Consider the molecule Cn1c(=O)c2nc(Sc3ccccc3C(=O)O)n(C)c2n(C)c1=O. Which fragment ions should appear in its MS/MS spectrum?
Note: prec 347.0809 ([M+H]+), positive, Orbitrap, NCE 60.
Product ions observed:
5-30%: 108.055, 193.072, 203.027, 244.054
30-100%: 137.005, 162.001, 257.026, 272.049
